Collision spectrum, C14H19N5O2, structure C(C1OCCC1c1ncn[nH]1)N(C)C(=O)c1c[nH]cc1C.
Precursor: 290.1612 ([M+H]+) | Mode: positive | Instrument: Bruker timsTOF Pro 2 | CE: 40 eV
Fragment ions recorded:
# m/z, Relative intensity, Ion
108.045, 32, C6H6NO+
110.072, 15, C5H8N3+
122.072, 4, C6H8N3+
124.088, 6, C6H10N3+
152.083, 100, C7H10N3O+
183.125, 11, C8H15N4O+
